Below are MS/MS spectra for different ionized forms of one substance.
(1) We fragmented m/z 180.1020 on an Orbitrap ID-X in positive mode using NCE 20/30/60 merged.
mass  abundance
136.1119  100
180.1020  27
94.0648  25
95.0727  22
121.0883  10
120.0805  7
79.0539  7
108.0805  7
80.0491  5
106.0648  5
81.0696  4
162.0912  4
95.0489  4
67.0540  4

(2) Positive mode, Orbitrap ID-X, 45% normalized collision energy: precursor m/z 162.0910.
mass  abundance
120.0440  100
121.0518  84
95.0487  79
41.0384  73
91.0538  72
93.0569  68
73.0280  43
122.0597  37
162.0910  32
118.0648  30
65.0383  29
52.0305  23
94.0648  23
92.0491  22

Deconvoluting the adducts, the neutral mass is 179.0947 from 180.1020 as [M+H]+, 179.0943 from 162.0910 as [M+H-H2O]+.
{"formula": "C10H13NO2", "fragments": "from the [M+H]+ precursor, 136.1119 C9H14N+, 121.0883 C8H11N+, 120.0805 C8H10N+, 95.0727 C6H9N+, 94.0648 C6H8N+", "smiles": "Cc1cc(C(=O)O)c(C)n1C1CC1"}
